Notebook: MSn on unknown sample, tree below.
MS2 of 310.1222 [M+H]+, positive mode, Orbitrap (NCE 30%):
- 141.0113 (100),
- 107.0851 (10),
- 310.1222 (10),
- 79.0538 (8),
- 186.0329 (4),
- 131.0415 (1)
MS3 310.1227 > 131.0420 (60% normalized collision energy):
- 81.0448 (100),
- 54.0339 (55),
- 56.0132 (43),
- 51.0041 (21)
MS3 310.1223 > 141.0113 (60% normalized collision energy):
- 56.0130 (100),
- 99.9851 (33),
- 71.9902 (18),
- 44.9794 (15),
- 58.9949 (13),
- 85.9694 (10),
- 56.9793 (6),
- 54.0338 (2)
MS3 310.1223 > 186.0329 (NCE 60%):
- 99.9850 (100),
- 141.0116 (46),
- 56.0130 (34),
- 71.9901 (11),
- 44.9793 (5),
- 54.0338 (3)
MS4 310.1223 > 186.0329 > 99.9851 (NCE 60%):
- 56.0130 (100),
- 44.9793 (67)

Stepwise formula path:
C14H20N3O3S+ -(C9H15NO2)-> C5H5N2OS+
C14H20N3O3S+ -(C8H12O)-> C6H8N3O2S+
1. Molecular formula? C14H19N3O3S
2. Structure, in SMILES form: Cc1ncc(NC(=O)C(=O)NC2CC3CC(CO)CC32)s1
3. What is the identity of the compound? rac-N-[(1R,5R,6S)-3-(hydroxymethyl)bicyclo[3.2.0]heptan-6-yl]-N'-(2-methyl-1,3-thiazol-5-yl)ethanediamide
